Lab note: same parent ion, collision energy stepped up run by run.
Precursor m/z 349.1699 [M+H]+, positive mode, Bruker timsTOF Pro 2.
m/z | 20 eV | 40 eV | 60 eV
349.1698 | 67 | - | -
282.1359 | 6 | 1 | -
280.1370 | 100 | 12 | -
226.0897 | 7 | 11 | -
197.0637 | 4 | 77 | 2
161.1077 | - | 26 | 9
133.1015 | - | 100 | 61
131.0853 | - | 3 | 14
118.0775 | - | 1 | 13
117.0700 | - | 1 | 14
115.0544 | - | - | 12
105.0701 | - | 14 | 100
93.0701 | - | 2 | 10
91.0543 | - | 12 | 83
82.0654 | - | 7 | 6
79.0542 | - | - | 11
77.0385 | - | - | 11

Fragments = 280.1370 C15H22NO2S+, 226.0897 C11H16NO2S+, 197.0637 C10H13O2S+, 133.1015 C10H13+, 131.0853 C10H11+, 118.0775 C9H10+, 117.0700 C9H9+, 115.0544 C9H7+
Formula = C17H24N4O2S
Name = 1-(4-tert-butylbenzenesulfonyl)-3-(1H-1,2,4-triazol-1-yl)piperidine
Smiles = CC(C)(C)c1ccc(S(=O)(=O)N2CCCC(n3cncn3)C2)cc1
